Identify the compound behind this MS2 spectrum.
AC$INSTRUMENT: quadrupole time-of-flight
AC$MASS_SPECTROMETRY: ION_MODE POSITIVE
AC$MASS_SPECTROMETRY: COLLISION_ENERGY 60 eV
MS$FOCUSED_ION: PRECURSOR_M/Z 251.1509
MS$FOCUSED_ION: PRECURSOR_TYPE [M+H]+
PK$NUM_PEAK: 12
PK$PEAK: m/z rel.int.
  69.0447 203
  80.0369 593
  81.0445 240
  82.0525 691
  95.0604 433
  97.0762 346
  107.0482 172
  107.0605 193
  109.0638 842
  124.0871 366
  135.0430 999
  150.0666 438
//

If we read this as [M+H]+, the neutral should be 251.1509 - 1.0073 = 250.1436 Da.
Filtering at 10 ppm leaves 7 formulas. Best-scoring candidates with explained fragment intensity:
C9H19FN4O3 -2.0 ppm, 22%
C12H18N4O2 +2.6 ppm, 100%
C7H19ClN8 +6.0 ppm, 49%
C12H18N4O2 is favoured by the fragmentation data (+2.6 ppm; RDBE 6).
Fragment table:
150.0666 C7H8N3O+, loss of C5H11NO
124.0871 C6H10N3+, loss of C6H9NO2
107.0605 C6H7N2+, loss of C6H12N2O2
97.0762 C5H9N2+, loss of C7H10N2O2
95.0604 C5H7N2+, loss of C7H12N2O2
82.0525 C4H6N2+, loss of C8H13N2O2
81.0445 C4H5N2+, loss of C8H14N2O2
80.0369 C4H4N2+, loss of C8H15N2O2
69.0447 C3H5N2+, loss of C9H14N2O2
The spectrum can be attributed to 1-(2-ethylpyrimidin-5-yl)-3-[1-(hydroxymethyl)cyclobutyl]urea, C12H18N4O2, n1cc(NC(=O)NC2(CO)CCC2)cnc1CC.
